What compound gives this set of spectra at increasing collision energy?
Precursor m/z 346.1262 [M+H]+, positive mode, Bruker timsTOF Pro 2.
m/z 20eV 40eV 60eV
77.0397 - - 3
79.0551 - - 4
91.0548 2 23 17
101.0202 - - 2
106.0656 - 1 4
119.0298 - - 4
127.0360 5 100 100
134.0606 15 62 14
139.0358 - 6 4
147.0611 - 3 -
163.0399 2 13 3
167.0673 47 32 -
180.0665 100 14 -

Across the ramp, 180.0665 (C9H10NO3+) is the base peak at the low end and 127.0360 (C7H5F2+) at the high end.
1. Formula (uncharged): C19H17F2NO3
2. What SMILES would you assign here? O=C(O)Cc1cccc(C(=O)NC2(c3c(F)cccc3F)CCC2)c1
